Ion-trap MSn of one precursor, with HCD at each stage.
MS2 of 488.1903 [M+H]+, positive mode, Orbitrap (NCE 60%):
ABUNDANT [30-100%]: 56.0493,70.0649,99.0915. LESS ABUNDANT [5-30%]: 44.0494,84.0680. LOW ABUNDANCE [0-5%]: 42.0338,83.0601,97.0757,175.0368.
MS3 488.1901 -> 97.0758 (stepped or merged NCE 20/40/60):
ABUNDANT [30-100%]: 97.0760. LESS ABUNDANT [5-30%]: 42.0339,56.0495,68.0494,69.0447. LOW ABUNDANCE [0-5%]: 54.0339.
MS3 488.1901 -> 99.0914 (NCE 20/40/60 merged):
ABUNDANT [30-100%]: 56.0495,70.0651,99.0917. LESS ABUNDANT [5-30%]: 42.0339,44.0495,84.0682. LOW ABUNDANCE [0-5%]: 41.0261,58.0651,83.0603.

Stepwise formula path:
C24H25F3N5O3+ -(C19H16F3N3O3)-> C5H9N2+
C24H25F3N5O3+ -(C19H14F3N3O3)-> C5H11N2+
Formula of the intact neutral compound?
C24H24F3N5O3
Putative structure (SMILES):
Cc1cc(-c2nc(CN3CCNCC3)no2)cc2c1C(=O)N(Cc1ccc(OC(F)(F)F)cc1)C2
